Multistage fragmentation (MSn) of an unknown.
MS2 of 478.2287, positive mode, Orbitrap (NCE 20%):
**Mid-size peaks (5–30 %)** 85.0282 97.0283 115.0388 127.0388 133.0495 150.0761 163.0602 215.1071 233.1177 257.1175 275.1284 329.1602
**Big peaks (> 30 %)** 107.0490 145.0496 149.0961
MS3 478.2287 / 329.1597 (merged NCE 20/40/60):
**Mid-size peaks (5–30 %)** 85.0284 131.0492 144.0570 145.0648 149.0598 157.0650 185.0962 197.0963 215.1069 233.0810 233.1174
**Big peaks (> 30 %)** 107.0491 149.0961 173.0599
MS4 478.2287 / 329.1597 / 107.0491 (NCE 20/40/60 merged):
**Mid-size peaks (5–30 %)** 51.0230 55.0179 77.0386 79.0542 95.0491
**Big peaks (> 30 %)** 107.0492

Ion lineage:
C21H36NO11+, minus C5H11NO4 gives C16H25O7+, minus C9H18O6 gives C7H7O+
ADDUCT: [M+NH4]+
FORMULA: C21H32O11
SMILES: CC(CCc1ccc(O)cc1)OC1OC(COC2OC(CO)C(O)C2O)C(O)C(O)C1O
NAME: 6''-Arabinosylrhododendrin
